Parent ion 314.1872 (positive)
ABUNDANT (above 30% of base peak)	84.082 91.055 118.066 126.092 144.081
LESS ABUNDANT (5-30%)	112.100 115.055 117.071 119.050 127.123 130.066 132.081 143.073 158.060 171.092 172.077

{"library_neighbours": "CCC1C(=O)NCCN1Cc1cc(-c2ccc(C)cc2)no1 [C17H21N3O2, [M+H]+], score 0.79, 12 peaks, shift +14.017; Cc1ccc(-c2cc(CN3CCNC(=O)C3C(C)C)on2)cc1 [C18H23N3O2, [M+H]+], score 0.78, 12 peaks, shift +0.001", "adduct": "[M+H]+", "formula": "C18H23N3O2", "fragments": "126.092 C7H12NO+; 91.055 C7H7+; 84.082 C5H10N+", "groups": "lactam, tertiary amine, benzene ring, piperazine", "smiles": "Cc1ccc(-c2cc(CN3CCN(C)C(=O)C3(C)C)on2)cc1", "instrument": "Bruker timsTOF Pro 2", "collision_energy": "60 eV", "ccs": "182.2"}
